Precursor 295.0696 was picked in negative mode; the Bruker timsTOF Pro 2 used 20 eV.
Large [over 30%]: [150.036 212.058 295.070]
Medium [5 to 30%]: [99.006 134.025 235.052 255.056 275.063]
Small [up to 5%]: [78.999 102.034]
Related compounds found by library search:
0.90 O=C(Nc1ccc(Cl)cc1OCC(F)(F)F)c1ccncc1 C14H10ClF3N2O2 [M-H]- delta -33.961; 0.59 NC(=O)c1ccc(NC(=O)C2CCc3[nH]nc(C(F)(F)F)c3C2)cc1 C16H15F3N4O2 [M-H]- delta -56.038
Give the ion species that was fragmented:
[M-H]-
Formula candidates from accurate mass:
C6H15F3N4O4S (+0.9 ppm), C14H11F3N2O2 (-1.3 ppm), C7H8F4N8O (+3.9 ppm), C8H16ClF3N2O4 (+6.1 ppm), C12H16F3O3P (-6.9 ppm); 53 CHNOPSFCl formulas within 10 ppm
What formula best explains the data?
C14H11F3N2O2
Formula, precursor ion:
C14H10F3N2O2-
Give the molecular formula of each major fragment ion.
275.063 C14H9F2N2O2-, 255.056 C14H8FN2O2-, 235.052 C14H7N2O2-, 212.058 C12H8N2O2-, 150.036 C8H5FNO-, 134.025 C7H4NO2-, 102.034 C7H4N-, 99.006 C2H2F3O-
Name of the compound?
N-[2-(2,2,2-trifluoroethoxy)phenyl]pyridine-4-carboxamide
Can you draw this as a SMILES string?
O=C(Nc1ccccc1OCC(F)(F)F)c1ccncc1
